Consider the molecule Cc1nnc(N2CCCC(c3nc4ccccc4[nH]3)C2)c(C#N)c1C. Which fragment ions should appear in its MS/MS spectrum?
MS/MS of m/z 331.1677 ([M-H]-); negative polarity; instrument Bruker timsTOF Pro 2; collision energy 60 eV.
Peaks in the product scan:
(117.046,97) (C7H5N2-) | (130.054,100) (C8H6N2-) | (131.062,29) (C8H7N2-) | (143.061,99) (C9H7N2-) | (146.059,10) (C7H6N4-) | (147.068,16) (C7H7N4-) | (147.081,5) (C8H9N3-) | (156.068,29) (C10H8N2-) | (161.086,5) | (167.059,13) | (169.078,45) (C11H9N2-) | (171.091,27) (C11H11N2-) | (262.105,4) | (288.124,6) (C17H14N5-) | (299.120,5) | (314.143,17) (C19H16N5-).
CCS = 172.1
